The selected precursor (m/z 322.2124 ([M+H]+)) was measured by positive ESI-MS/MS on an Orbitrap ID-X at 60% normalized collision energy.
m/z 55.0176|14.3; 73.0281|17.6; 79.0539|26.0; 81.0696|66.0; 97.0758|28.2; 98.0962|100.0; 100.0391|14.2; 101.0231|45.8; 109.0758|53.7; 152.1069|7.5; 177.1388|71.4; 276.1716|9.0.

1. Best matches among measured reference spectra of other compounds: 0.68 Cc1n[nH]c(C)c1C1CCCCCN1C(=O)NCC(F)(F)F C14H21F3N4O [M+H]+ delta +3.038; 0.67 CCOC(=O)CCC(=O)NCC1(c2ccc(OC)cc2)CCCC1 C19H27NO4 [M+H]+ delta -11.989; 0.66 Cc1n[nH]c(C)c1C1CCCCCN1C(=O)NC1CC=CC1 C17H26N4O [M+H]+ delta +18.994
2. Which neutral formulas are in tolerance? C17H27N3O3 (-0.4 ppm), C12H28ClN7O (+2.3 ppm), C14H28FN3O4 (-3.9 ppm); 7 CHNOPSFCl formulas within 5 ppm
3. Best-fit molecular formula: C17H27N3O3
4. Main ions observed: 177.1388 C11H17N2+, 109.0758 C6H9N2+, 101.0231 C4H5O3+, 98.0962 C6H12N+, 81.0696 C6H9+
5. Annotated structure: CCOC(=O)CCC(=O)N1CCC(Cn2nc(C)cc2C)CC1
